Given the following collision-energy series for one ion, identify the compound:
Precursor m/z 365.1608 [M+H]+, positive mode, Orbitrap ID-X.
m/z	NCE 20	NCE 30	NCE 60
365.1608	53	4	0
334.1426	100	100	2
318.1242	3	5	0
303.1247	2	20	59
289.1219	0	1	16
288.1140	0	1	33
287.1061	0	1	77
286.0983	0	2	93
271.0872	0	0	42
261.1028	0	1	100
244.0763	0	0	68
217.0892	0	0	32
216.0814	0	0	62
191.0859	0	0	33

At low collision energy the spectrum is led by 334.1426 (C19H18N4O2+); at high energy, 261.1028 (C17H13N2O+) takes over.
Fragments: 334.1426 C19H18N4O2+; 303.1247 C18H15N4O+; 288.1140 C18H14N3O+; 286.0983 C18H12N3O+; 271.0872 C18H11N2O+; 261.1028 C17H13N2O+; 244.0763 C17H10NO+; 191.0859 C15H11+
Formula: C20H20N4O3
Class: Organoheterocyclic compounds > Furans > Diphenylfurans
Smiles: CON=C(N)c1ccc(-c2ccc(-c3ccc(C(N)=NOC)cc3)o2)cc1
Name: N-methoxy-4-[5-[4-(N-methoxycarbamimidoyl)phenyl]furan-2-yl]benzenecarboximidamide
